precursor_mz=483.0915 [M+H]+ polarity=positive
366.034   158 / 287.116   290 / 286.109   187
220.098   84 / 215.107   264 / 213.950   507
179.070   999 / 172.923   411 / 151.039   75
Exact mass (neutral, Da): 482.0841. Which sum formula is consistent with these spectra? C24H23BrN2O4. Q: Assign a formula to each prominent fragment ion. 366.034 C16H17BrNO4+, 286.109 C16H16NO4+, 220.098 C12H14NO3+, 213.950 C7H5BrNO2+, 172.923 C5H2BrO2+. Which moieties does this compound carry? amide; methoxy; benzene ring; indole; furan; aryl bromide. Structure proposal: c1(Br)ccc(C(=O)NCC(c2ccc(OCC)c(OC)c2)c2c[nH]c3ccccc23)o1. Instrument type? Orbitrap ID-X. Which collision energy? merged NCE 20/30/60.
